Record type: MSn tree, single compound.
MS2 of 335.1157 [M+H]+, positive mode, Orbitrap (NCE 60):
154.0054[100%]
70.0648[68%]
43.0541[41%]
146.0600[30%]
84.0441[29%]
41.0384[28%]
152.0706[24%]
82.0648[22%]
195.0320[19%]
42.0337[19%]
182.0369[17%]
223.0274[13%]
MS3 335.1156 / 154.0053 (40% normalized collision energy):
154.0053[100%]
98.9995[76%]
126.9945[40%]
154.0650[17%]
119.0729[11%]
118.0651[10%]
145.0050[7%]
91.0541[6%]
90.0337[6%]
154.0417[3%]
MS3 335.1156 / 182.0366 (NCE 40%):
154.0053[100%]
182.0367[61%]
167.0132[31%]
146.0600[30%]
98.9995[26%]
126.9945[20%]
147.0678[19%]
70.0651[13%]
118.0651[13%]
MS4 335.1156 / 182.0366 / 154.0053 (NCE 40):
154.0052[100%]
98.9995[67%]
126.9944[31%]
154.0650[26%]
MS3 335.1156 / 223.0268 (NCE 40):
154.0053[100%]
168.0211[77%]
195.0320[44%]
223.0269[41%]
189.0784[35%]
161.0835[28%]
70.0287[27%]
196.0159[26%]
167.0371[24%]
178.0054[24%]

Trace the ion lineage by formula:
C17H20ClN2O3+, minus C10H15NO2 gives C7H5ClNO+
C17H20ClN2O3+, minus C8H11NO2 gives C9H9ClNO+, minus C2H4 gives C7H5ClNO+
C17H20ClN2O3+, minus C7H12O gives C10H8ClN2O2+
Formula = C17H19ClN2O3
Smiles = Clc1cccc2c1OC(C)CN2C(=O)c1oc(C(C)C)nc1C
